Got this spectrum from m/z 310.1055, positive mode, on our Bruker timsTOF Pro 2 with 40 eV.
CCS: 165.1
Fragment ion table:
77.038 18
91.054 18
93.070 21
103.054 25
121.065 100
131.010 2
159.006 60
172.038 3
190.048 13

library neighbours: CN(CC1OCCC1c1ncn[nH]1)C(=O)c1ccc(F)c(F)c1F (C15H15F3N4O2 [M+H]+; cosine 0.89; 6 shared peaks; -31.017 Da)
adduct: [M+H]+
candidate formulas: C16H14F3NO2 (+1.8 ppm), C10H16FN3O7 (+3.2 ppm), C9H17FN5O4P (-6.5 ppm); 51 CHNOPSFCl formulas within 10 ppm
formula: C16H14F3NO2
diagnostic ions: 91.054 = benzyl/tropylium, 77.038 = phenyl
smiles: c1cc(C(=O)N(C)C(C)c2cccc(O)c2)c(F)c(F)c1F
